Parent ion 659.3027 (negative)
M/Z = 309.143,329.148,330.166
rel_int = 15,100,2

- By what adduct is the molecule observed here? [2M-H]-
- What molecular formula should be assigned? C16H21F3N2O2
- MS2 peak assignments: 329.148 C16H20F3N2O2-
- Which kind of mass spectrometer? Bruker timsTOF Pro 2
- Which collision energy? 40 eV
- Collision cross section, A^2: 238.0
